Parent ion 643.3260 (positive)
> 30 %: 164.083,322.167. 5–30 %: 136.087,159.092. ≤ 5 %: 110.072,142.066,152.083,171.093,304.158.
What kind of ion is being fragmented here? [2M+H]+. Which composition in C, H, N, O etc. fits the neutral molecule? C18H19N5O. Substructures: amide, nitrile, benzene ring. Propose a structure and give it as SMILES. Cc1nnc2n1CC(C(=O)NC1(c3ccc(C#N)cc3)CC1)CC2. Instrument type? Bruker timsTOF Pro 2. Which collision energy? 60 eV. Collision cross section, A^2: 240.5.
